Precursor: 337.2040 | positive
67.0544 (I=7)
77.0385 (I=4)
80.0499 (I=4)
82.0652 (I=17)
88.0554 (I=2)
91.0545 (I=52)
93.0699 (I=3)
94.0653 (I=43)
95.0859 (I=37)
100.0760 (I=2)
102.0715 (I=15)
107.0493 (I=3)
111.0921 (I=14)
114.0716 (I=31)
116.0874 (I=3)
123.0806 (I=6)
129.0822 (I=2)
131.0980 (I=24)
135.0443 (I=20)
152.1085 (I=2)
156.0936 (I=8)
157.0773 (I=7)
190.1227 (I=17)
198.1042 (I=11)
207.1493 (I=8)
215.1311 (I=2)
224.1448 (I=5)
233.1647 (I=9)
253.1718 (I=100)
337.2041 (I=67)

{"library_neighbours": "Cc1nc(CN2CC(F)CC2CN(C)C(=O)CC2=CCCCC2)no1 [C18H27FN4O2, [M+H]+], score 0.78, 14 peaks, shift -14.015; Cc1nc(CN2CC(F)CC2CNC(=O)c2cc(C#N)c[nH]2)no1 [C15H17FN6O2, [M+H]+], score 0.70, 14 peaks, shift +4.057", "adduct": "[M+H]+", "formula": "C17H25FN4O2", "precursor_ion": "C17H26FN4O2+", "groups": "amide; tertiary amine; pyrrolidine", "smiles": "Cc1nc(CN2CC(F)CC2CNC(=O)CC2=CCCCC2)no1", "instrument": "Bruker timsTOF Pro 2", "collision_energy": "20/40/60 eV combined", "ccs": "182.3"}
